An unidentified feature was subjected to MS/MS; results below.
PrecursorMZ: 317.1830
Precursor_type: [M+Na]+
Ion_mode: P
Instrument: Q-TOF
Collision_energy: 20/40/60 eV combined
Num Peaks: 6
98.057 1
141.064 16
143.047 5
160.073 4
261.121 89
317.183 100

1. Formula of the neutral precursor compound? C16H26N2O3
2. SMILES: OCCCNC(=O)NCc1ccc(C)cc1OC(C)(C)C
